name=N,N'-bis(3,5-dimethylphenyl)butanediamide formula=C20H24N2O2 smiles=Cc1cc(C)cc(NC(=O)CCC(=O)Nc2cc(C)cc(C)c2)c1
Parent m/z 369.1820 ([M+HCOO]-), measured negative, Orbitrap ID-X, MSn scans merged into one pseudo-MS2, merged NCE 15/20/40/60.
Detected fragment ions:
strong (>30%): 120.0818 174.0922 202.0870 323.1754
weak (<5%): 40.0191 41.0031 41.9984 44.9977 53.0032 55.0188 61.9878 105.0584 146.0611 172.0767
